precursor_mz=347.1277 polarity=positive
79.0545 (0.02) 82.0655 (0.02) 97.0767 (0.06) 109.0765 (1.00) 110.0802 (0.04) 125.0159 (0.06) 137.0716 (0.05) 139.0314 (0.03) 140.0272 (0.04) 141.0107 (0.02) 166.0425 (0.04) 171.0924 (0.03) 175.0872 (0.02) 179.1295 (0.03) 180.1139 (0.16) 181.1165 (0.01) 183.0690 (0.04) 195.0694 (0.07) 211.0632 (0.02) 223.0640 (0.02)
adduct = [M+H]+
neutral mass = 346.1197
formula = C17H19ClN4O2
fragments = 195.0694 C10H12ClN2+, 180.1139 C9H14N3O+, 109.0765 C6H9N2+
smiles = Cc1cc(C)n(CC(=O)N2CCNC(=O)C2c2ccccc2Cl)n1
instrument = Bruker timsTOF Pro 2
collision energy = 40 eV
ccs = 177.1
